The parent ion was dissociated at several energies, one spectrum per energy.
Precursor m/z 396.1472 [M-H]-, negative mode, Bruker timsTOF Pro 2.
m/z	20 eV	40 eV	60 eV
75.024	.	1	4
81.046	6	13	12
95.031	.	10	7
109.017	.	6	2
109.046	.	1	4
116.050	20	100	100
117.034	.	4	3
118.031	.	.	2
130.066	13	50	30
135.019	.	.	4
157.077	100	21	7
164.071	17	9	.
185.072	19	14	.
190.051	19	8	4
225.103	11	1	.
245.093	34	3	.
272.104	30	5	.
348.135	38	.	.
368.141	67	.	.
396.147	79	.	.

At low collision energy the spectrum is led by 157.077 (C10H9N2-); at high energy, 116.050 (C8H6N-) takes over.
FRAGMENTS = 190.051 C10H8NO3-, 164.071 C9H10NO2-, 157.077 C10H9N2-, 116.050 C8H6N-, 81.046 C4H5N2-
FORMULA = C20H20FN5O3
SMILES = Cc1c(NC(=O)C2CC(=O)N(Cc3ccco3)C2)nnn1Cc1ccccc1F
